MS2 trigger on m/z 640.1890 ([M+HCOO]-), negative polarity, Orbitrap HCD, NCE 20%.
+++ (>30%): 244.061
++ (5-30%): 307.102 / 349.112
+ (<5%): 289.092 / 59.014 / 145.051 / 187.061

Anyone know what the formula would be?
C27H33NO14
Ion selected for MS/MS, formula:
C28H34NO16-
Write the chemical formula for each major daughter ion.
289.092 C12H17O8-; 244.061 C13H10NO4-; 59.014 C2H3O2-
Which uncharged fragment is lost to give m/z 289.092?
C16H17NO8
Which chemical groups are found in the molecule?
ester, alcohol, methoxy, glycoside, benzene ring, pyridine, furan
Structural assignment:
COc1c2ccoc2nc2c(OC)c(OC3OC(C)C(O)C(OC4OC(CO)C(O)C(O)C4O)C3OC(C)=O)ccc12
Can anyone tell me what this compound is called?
Haplosidine
Reported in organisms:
Haplophyllum acutifolium
